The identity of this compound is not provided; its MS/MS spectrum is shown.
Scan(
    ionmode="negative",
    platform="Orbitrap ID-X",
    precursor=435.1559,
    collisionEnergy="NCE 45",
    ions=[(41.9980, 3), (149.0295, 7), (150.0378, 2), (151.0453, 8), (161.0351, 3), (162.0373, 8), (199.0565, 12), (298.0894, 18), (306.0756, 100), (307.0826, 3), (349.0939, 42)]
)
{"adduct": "[M-H]-", "neutral_mass": "436.1632", "precursor_ion": "C22H25F2N2O3S-", "formula": "C22H26F2N2O3S", "rdbe": "10", "groups": "amide, tertiary amine, benzene ring, morpholine, thiophene", "smiles": "CC(=O)Nc1sc2c(c1C(c1ccc(OC(F)F)cc1)N1CCOCC1)CCCC2"}
